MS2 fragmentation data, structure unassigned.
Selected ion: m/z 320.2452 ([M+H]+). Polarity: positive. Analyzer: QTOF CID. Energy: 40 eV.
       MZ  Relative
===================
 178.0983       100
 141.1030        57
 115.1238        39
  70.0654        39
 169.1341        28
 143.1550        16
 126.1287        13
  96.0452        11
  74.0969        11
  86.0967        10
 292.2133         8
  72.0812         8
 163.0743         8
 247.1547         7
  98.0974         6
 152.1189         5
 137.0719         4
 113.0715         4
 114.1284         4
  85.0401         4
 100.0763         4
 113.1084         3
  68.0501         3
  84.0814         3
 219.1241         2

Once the [M+H]+ adduct is accounted for, M = 320.2452 - 1.0073 = 319.2379 Da.
Candidates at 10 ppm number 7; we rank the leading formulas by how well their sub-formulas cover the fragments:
C17H29N5O +2.2 ppm, 100%
C15H34N3O2P -2.9 ppm, 66%
C14H30FN5O2 -1.3 ppm, 65%
On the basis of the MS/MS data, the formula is C17H29N5O (+2.2 ppm; 6 rings and double bonds).
Annotated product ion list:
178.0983 C9H12N3O+, loss of C8H18N2
169.1341 C9H17N2O+, loss of C8H13N3
143.1550 C8H19N2+, loss of C9H11N3O
141.1030 C7H13N2O+, loss of C10H17N3
126.1287 C8H16N+, loss of C9H14N4O
115.1238 C6H15N2+, loss of C11H15N3O
96.0452 C5H6NO+, loss of C12H24N4
74.0969 C4H12N+, loss of C13H18N4O
70.0654 C4H8N+, loss of C13H22N4O; pyrrolinium (proline/pyrrolidine immonium)
Here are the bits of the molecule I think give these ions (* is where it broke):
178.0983 *C(=O)Nc1cnc(C(C)(C)C)nc1
169.1341 *C(=O)N1CCC(N(CC)CC)C1
143.1550 *N1CCC(N(CC)CC)C1
126.1287 *CCC(C*)N(CC)CC
In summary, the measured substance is CCN(CC)C1CCN(C(=O)Nc2cnc(C(C)(C)C)nc2)C1, of composition C17H29N5O.
FYI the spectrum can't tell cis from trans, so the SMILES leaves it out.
